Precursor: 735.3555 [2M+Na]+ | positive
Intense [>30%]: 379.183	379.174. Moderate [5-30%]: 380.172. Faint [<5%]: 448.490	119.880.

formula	C19H24N4O3
fragments	379.174 C19H24N4NaO3+
instrument	Bruker timsTOF Pro 2
collision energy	40 eV
ccs	268.5
